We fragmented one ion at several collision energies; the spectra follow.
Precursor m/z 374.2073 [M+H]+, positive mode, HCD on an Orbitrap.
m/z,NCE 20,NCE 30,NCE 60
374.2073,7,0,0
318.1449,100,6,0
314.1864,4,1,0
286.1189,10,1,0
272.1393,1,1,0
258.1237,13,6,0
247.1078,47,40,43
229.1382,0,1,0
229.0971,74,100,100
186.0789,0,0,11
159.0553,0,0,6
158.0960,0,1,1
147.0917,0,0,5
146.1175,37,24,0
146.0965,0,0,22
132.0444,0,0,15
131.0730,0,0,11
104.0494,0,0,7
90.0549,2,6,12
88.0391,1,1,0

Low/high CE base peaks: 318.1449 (C16H20N3O4+) / 229.0971 (C13H13N2O2+).
Main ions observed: 318.1449 C16H20N3O4+; 258.1237 C14H16N3O2+; 229.0971 C13H13N2O2+; 186.0789 C11H10N2O+; 146.1175 C7H16NO2+; 90.0549 C3H8NO2+. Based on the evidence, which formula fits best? C20H27N3O4. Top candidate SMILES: c1(C(=O)N(CC(=O)OC)C(C)CC)nn(-c2ccc(C(C)C)cc2)cc1O.
